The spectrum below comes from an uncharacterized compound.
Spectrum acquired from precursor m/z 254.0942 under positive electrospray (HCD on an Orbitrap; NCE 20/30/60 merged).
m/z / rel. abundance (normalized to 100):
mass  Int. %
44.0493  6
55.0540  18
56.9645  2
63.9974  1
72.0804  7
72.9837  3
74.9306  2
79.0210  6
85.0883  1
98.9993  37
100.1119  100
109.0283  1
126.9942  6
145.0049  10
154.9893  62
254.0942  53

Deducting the [M+H-H2O]+ adduct from the precursor gives 254.0942 + 17.0033 = 271.0975 Da.
Formula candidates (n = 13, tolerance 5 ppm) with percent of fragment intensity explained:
C13H18ClNO3 -0.1 ppm, 96%
C12H18NO4P +0.5 ppm, 96%
C8H15F2N3O5 -1.8 ppm, 74%
C9H19FNO5P -3.7 ppm, 70%
Explained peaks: C13H18ClNO3 ties C12H18NO4P. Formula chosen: C13H18ClNO3 (-0.1 ppm, RDBE 5).
The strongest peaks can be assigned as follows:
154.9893 C7H4ClO2+, loss of C6H13N
126.9942 C6H4ClO+, loss of C7H13NO
100.1119 C6H14N+, loss of C7H3ClO2
98.9993 C5H4Cl+, loss of C8H13NO2
72.0804 C4H10N+, loss of C9H7ClO2
55.0540 C4H7+, loss of C9H10ClNO2
44.0493 C2H6N+, loss of C11H11ClO2
Answer: C13H18ClNO3, CCN(CC(C)(C)O)C(=O)c1cc(Cl)ccc1O
